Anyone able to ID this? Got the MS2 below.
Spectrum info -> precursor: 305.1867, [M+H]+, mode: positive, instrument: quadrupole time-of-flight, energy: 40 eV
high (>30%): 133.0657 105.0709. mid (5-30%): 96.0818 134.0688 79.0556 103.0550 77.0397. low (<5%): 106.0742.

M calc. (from [M+H]+): 305.1867 - 1.0073 = 304.1794 Da
There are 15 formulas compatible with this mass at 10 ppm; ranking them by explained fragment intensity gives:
C17H24N2O3 +2.4 ppm, 100%
C15H21FN6 -5.8 ppm, 94%
C10H24N8OS +0.1 ppm, 49%
C11H25N6O2P +5.8 ppm, 49%
C10H21FN8O2 +7.5 ppm, 49%
Most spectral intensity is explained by C17H24N2O3; it sits at +2.4 ppm with RDBE 7.
Working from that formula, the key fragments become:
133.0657 C9H9O+, loss of C8H16N2O2
105.0709 C8H9+, loss of C9H16N2O3
103.0550 C8H7+, loss of C9H18N2O3
96.0818 C6H10N+, loss of C11H15NO3
79.0556 C6H7+, loss of C11H18N2O3
77.0397 C6H5+, loss of C11H20N2O3; phenyl
Structural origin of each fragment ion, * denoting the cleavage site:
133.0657 *C(=O)c1cc(C)ccc1C
105.0709 *c1cc(C)ccc1C
103.0550 *c1cc(C)ccc1C
The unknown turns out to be 2-[1-(2,5-dimethylbenzoyl)-3-hydroxypiperidin-3-yl]-N-methylacetamide; its formula is C17H24N2O3 and its SMILES is CNC(=O)CC1(O)CCCN(C(=O)c2cc(C)ccc2C)C1.
